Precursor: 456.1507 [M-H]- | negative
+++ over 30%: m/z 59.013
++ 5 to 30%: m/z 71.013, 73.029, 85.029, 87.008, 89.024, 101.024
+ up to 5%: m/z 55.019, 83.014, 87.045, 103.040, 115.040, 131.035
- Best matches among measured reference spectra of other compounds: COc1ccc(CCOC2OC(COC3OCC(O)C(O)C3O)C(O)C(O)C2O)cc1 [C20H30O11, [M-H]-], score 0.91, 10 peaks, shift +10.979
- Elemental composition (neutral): C20H27NO11
- Formula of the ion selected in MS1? C20H26NO11-
- Are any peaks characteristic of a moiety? 59.013 = acetate or sugar cross-ring ion
- Degrees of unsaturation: 8
- Functional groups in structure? phenol; alcohol; nitrile; glycoside; benzene ring
- Structure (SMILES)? CC1OC(OC2C(OC(C#N)c3ccc(O)cc3)OC(CO)C(O)C2O)C(O)C(O)C1O
- Instrument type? Orbitrap ID-X
- Which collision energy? 60% (normalized)
